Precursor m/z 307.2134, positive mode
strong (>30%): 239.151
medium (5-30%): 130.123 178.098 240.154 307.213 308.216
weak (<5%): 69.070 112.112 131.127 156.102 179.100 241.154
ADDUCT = [M+H]+
FORMULA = C16H26N4O2
PRECURSOR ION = C16H27N4O2+
RDBE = 6
SMILES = CC(C1CC1)n1cc(NC(=O)N2CCC(C)(CO)CC2)cn1
INSTRUMENT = Bruker timsTOF Pro 2
COLLISION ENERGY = 20 eV
CCS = 185.1
